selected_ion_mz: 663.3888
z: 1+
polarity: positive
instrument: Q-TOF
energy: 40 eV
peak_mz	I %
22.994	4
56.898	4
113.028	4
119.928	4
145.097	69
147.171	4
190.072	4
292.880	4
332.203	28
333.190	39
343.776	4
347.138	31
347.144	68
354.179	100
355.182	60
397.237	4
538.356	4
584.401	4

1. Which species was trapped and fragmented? [2M+H]+
2. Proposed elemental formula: C18H25N3O3
3. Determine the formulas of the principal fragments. 145.097 C6H13N2O2+
4. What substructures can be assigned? amide; urea; benzene ring
5. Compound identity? 5-[({[(1R,2S)-2-phenylcyclopentyl]carbamoyl}amino)methyl]oxolane-2-carboxamide
6. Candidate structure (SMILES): NC(=O)C1CCC(CNC(=O)NC2CCCC2c2ccccc2)O1
